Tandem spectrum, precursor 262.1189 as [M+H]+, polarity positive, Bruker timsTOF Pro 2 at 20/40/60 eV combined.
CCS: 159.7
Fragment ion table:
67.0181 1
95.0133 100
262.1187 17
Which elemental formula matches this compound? C13H15N3O3
Notes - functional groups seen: amide; piperidine; furan
Identify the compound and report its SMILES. Cc1noc(C2CCN(C(=O)c3ccoc3)CC2)n1
Proposed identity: 1-(furan-3-carbonyl)-4-(3-methyl-1,2,4-oxadiazol-5-yl)piperidine
